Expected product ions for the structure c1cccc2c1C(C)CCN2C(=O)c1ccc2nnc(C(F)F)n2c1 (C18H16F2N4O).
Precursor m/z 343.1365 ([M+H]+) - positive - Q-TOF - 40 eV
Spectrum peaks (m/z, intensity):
146.0527|42
146.0968|26
169.0448|16
170.0527|38
198.0478|100
237.1150|14
315.1059|17
343.1370|73
